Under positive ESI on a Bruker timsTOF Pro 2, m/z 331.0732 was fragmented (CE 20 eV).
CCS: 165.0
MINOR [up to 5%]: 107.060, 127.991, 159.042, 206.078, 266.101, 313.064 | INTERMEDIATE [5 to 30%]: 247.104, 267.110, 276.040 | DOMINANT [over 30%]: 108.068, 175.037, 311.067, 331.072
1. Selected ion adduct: [M+H]+
2. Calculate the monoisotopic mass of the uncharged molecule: 330.0650
3. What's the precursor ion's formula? C14H14F3N2O2S+
4. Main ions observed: 311.067 C14H13F2N2O2S+; 159.042 C8H6F3+; 108.068 C6H8N2+; 107.060 C6H7N2+
5. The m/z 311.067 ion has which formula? C14H13F2N2O2S+
6. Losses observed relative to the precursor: FH (hydrogen fluoride) to 311.067
7. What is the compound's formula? C14H13F3N2O2S
8. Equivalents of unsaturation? 8
9. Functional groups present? benzene ring; trifluoromethyl
10. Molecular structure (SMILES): Cc1cnc(CS(=O)(=O)Cc2ccc(C(F)(F)F)cc2)cn1
